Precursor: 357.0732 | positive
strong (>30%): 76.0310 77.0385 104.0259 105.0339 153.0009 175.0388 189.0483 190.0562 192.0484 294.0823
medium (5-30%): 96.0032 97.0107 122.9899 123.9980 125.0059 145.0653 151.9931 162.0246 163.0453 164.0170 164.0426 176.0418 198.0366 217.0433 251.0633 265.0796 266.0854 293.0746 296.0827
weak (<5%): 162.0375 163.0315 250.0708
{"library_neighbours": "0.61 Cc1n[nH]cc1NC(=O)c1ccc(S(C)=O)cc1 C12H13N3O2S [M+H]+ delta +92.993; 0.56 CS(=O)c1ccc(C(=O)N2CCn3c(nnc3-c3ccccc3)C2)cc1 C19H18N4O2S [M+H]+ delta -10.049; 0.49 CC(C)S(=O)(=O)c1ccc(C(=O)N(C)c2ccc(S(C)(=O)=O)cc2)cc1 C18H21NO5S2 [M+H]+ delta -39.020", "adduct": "[M+H]+", "neutral_mass": "356.0653", "formula": "C18H16N2O2S2", "precursor_ion": "C18H17N2O2S2+", "diagnostic_ions": "105.0339 = benzoyl, 77.0385 = phenyl", "smiles": "CS(=O)c1ccc(C(=O)Nc2ccc3nc(C4CC4)sc3c2)cc1", "instrument": "Bruker timsTOF Pro 2", "collision_energy": "60 eV", "ccs": "195.0"}
